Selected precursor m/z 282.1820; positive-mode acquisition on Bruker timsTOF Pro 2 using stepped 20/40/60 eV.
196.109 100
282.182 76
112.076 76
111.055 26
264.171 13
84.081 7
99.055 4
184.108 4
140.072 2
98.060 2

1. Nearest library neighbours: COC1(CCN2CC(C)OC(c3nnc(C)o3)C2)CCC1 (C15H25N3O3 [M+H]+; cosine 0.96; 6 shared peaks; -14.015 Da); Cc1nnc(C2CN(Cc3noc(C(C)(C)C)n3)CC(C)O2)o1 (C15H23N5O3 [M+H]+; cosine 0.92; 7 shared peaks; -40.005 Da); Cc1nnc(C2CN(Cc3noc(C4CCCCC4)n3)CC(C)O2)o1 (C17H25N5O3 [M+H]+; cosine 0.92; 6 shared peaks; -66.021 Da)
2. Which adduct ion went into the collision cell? [M+H]+
3. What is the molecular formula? C14H23N3O3
4. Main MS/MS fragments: 264.171 C14H22N3O2+, 196.109 C9H14N3O2+, 184.108 C8H14N3O2+, 112.076 C6H10NO+, 111.055 C5H7N2O+, 99.055 C4H7N2O+, 84.081 C5H10N+
5. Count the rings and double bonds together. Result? 5
6. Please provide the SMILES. Cc1nnc(C2CN(CCC3(O)CCC3)CC(C)O2)o1
7. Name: 1-{2-[(2R,6R)-2-methyl-6-(5-methyl-1,3,4-oxadiazol-2-yl)morpholin-4-yl]ethyl}cyclobutan-1-ol
